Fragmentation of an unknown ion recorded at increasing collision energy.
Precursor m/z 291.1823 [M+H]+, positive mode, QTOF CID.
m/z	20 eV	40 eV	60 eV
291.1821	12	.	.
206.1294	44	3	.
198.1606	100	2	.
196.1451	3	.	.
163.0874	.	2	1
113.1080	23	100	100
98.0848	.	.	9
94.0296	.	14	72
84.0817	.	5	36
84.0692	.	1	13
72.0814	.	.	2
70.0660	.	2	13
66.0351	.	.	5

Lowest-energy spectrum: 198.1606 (C10H20N3O+) on top. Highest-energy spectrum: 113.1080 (C6H13N2+) on top.
FORMULA	C15H22N4O2
SMILES	CC(C(=O)NC1CC1)N1CCN(C(=O)c2ccc[nH]2)CC1
